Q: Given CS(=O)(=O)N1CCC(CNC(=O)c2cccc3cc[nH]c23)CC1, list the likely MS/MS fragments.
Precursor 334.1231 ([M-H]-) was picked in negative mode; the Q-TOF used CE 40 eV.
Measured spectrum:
MZ|Int.|annotation
78.9740|26|HNO2S-
78.9866|49|CH3O2S-
93.9974|330|CH4NO2S-
114.0347|48|C8H4N-
116.0511|328|C8H6N-
141.0463|555|C9H5N2-
159.0567|1000|C9H7N2O-
174.0594|89|C7H12NO2S-
254.1279|59|C15H16N3O-
256.1460|861|C15H18N3O-
334.1233|102|C16H20N3O3S-
Collision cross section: 172.8
